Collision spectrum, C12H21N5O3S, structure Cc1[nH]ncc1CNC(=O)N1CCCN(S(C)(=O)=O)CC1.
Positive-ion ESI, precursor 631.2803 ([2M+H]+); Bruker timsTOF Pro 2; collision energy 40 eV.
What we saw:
83.061 <791>,
95.061 <224>,
234.091 <1000>
